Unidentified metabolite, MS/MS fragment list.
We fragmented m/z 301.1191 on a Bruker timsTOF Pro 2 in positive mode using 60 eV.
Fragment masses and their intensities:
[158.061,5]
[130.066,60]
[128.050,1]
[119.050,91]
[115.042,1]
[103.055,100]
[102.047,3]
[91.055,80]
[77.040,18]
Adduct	[M+H]+
Formula	C16H16N2O4
Smiles	Cc1ccc(-c2ocnc2C(=O)N2CCC(C(=O)O)C2)cc1
